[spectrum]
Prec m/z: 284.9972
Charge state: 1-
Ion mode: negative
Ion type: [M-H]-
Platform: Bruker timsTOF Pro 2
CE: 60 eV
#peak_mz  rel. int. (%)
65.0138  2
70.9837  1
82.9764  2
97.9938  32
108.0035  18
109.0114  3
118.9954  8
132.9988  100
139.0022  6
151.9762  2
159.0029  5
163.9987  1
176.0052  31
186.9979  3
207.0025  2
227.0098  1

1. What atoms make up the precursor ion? C11H7F2N2OS2-
2. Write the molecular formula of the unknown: C11H8F2N2OS2
3. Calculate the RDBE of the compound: 8
4. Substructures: amide, thioether, benzene ring, thiazole
5. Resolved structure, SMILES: O=C(Nc1nccs1)c1ccc(SC(F)F)cc1
